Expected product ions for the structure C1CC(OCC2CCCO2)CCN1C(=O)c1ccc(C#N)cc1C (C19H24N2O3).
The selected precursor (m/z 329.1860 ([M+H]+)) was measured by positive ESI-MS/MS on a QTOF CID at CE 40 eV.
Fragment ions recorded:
(89.0386 2);(116.0499 18);(144.0449 100);(227.1174 5);(237.0659 8)
Collision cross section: 179.6
